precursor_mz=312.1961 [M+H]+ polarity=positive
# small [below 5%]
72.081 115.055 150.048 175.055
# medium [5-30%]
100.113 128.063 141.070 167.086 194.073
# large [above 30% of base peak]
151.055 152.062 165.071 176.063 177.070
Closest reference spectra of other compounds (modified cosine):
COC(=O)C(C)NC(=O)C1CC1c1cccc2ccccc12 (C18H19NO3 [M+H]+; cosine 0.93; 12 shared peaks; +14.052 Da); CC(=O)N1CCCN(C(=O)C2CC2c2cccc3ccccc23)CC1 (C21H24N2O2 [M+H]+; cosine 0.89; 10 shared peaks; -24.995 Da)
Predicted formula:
C20H25NO2
Precursor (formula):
C20H26NO2+
What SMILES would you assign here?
CCN(CC(C)(C)O)C(=O)C1CC1c1cccc2ccccc12
Exam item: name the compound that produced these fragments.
N-ethyl-N-(2-hydroxy-2-methylpropyl)-2-(naphthalen-1-yl)cyclopropane-1-carboxamide
MS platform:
Bruker timsTOF Pro 2
Collision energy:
60 eV
CCS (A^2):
176.8
